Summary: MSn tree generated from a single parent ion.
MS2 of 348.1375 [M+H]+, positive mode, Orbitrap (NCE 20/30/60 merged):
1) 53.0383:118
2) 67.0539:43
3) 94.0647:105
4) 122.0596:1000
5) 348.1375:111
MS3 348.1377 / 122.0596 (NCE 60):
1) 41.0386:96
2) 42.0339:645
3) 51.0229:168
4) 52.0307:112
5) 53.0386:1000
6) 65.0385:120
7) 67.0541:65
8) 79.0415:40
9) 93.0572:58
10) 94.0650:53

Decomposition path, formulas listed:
C17H22N3O3S+, minus C10H14N2O2S gives C7H8NO+
{"formula": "C17H21N3O3S", "smiles": "COc1ccc(CN2CCC(NS(=O)(=O)c3ccccc3)C2)cn1", "name": "N-{1-[(6-METHOXYPYRIDIN-3-YL)METHYL]PYRROLIDIN-3-YL}BENZENESULFONAMIDE"}
